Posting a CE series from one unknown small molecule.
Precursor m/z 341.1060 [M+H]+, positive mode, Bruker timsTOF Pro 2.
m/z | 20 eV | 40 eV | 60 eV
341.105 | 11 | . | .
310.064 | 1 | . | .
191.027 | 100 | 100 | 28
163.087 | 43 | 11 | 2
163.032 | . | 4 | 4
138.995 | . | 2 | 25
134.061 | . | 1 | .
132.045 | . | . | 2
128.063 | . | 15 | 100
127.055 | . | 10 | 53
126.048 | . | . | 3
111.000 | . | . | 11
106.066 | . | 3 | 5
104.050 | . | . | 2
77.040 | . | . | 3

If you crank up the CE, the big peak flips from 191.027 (C11H8ClO+) to 128.063 (C10H8+).
Identify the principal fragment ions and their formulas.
191.027 C11H8ClO+, 163.087 C9H11N2O+, 128.063 C10H8+, 127.055 C10H7+, 111.000 C6H4Cl+
Which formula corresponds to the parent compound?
C19H17ClN2O2
Proposed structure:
CNC(=O)c1cccc(NCc2ccc(-c3ccccc3Cl)o2)c1
